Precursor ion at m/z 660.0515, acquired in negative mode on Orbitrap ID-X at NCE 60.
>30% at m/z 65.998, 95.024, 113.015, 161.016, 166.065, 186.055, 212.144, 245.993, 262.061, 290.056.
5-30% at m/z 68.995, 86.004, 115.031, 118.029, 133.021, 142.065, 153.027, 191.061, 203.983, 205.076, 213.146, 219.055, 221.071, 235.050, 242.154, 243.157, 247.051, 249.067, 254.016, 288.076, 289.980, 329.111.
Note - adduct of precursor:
[M+Cl]-
Uncharged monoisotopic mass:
625.0815
Best-fit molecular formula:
C26H17ClF9N3O3
Exercise: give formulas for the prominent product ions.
95.024 C4H3N2O-; 86.004 C3HFNO-; 68.995 CF3-; 65.998 C3NO-
Annotated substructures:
amide; benzene ring; trifluoromethyl; aryl chloride
Structure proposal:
O=C(CNC(=O)c1ccc(C2=NOC(c3cc(Cl)cc(C(F)(F)F)c3)(C(F)(F)F)C2)c2ccccc12)NCC(F)(F)F
What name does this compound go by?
Afoxolaner
